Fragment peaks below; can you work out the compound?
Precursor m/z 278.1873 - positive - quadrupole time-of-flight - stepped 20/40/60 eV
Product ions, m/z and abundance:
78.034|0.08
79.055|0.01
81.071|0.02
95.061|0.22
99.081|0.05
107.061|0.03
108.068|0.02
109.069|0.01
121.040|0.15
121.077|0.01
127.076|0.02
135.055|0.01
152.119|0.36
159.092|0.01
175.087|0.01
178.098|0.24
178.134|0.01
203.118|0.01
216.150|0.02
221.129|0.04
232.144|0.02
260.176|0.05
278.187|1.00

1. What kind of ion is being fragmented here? [M+H]+
2. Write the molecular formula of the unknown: C15H23N3O2
3. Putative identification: N-{4-[(dimethylamino)methyl]pyridin-2-yl}-2-methyloxane-3-carboxamide
4. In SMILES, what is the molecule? C1COC(C)C(C(=O)Nc2cc(CN(C)C)ccn2)C1
